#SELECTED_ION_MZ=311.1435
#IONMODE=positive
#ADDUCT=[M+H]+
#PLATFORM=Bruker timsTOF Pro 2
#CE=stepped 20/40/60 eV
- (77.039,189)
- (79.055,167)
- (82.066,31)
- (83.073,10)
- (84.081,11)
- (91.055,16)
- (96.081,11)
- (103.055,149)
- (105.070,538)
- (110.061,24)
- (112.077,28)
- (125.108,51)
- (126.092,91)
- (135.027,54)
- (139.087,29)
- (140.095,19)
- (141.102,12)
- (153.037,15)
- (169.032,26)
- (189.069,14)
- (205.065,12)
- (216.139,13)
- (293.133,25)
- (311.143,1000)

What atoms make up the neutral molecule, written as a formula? C15H22N2O3S. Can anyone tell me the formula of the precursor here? C15H23N2O3S+. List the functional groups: lactam; sulfonamide; benzene ring. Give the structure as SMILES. CCc1ccccc1S(=O)(=O)NCC1CCN(C)C(=O)C1.
